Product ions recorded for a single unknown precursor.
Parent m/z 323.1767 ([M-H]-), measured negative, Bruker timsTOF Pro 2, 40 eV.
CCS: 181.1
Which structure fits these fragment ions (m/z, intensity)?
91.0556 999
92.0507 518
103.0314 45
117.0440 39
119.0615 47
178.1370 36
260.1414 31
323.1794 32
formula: C20H24N2O2
smiles: CC1(CCc2ccccc2)CCN(Cc2ncccc2C(=O)O)C1
